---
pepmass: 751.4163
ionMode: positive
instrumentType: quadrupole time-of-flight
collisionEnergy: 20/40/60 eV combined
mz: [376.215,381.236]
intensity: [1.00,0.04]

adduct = [2M+H]+
neutral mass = 375.2059
formula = C22H25N5O
fragments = 376.215 C22H26N5O+
